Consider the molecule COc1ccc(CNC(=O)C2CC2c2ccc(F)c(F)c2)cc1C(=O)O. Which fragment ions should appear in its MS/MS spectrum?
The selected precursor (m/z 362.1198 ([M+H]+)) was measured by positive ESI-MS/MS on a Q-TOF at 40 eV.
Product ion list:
165.0552[100] 133.0289[76] 181.0470[10] 135.0445[9] 153.0516[9] 105.0339[7] 163.0358[6] 164.0712[5] 344.1091[5] 109.0109[4] 77.0390[4] 132.0446[3] 127.0358[2]
CCS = 189.2
